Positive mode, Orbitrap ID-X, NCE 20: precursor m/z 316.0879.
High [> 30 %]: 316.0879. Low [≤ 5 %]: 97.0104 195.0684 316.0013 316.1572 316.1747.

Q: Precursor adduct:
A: [M+H]+
Q: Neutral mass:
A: 315.0808
Q: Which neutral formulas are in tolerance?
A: C13H18ClN3O2S (-0.6 ppm), C9H17NO11 (+1.5 ppm), C8H15F2N5O4S (-2.1 ppm), C21H14ClN (-2.7 ppm); 29 CHNOPSFCl formulas within 5 ppm
Q: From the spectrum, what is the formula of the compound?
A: C13H18ClN3O2S
Q: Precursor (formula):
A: C13H19ClN3O2S+
Q: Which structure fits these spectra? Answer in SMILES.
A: O=S(=O)(NC1CCCN(c2ccncc2Cl)C1)C1CC1
Q: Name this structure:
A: N-[1-(3-chloropyridin-4-yl)piperidin-3-yl]cyclopropanesulfonamide
